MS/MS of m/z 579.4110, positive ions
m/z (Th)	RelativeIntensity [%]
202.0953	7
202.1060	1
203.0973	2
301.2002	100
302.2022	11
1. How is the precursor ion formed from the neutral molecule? [2M+Na]+
2. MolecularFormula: C15H26N4O
3. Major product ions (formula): 301.2002 C15H26N4NaO+, 202.0953 C9H13N3NaO+
4. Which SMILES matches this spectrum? CC(C)Cn1ccnc1CNC(=O)NC1CCCC1C
5. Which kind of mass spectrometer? Bruker timsTOF Pro 2
6. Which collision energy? 40 eV
7. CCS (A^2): 253.4
